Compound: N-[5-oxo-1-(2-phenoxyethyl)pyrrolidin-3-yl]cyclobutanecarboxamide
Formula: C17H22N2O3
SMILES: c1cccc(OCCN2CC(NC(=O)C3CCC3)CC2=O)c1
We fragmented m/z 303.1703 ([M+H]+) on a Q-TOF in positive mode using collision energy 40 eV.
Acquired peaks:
strong, >30%:
110.0604 [C6H8NO+] 82.0653 [C5H8N+]
medium, 5-30%:
204.1025 [C12H14NO2+] 127.0869 [C6H11N2O+]
weak, <5%:
176.1077 [C11H14NO+] 121.0651 [C8H9O+]
Collision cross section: 172.7
